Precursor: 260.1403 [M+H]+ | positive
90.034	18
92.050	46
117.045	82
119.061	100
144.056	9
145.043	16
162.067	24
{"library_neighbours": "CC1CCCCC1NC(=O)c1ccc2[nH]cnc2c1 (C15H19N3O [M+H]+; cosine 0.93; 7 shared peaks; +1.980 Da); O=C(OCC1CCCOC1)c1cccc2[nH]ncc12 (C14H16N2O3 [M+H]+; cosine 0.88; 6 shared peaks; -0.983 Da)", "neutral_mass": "259.1321", "candidate_formulas": "C11H18FN3O3 (-0.8 ppm), C7H17N9S (+1.0 ppm), C6H19ClFN7O (+2.5 ppm), C14H17N3O2 (+3.7 ppm), C8H19F2N3O4 (-5.2 ppm); 13 CHNOPSFCl formulas within 10 ppm", "formula": "C14H17N3O2", "smiles": "O=C(NC1CCC(O)CC1)c1ccc2[nH]cnc2c1", "name": "N-(4-hydroxycyclohexyl)-1H-1,3-benzodiazole-5-carboxamide", "instrument": "Bruker timsTOF Pro 2", "collision_energy": "60 eV", "ccs": "174.7"}
